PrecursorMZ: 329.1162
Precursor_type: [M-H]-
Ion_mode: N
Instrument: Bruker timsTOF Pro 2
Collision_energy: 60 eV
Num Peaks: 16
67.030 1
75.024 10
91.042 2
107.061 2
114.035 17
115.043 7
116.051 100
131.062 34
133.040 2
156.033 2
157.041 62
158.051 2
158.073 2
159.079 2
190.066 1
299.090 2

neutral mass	330.1229
precursor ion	C18H13N6O-
fragments	157.041 C9H5N2O-; 75.024 C6H3-
formula	C18H14N6O
rdbe	15
groups	amide, benzene ring, pyrazole
smiles	O=C(Nc1cccc(-n2cccn2)c1)c1cccc(-n2ccnn2)c1
